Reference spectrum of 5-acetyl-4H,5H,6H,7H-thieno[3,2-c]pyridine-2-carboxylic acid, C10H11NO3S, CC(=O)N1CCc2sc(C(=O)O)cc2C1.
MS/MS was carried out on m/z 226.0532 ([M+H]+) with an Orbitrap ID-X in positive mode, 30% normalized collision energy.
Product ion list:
42.0339 [6] = C2H4N+
43.0179 [6] = C2H3O+
72.0443 [6] = C3H6NO+
111.0263 [5] = C6H7S+
123.0263 [3] = C7H7S+
137.0057 [22] = C7H5OS+
140.0529 [3] = C7H10NS+
155.0161 [100] = C7H7O2S+
166.0322 [88] = C8H8NOS+
184.0428 [82] = C8H10NO2S+
226.0535 [11] = C10H12NO3S+
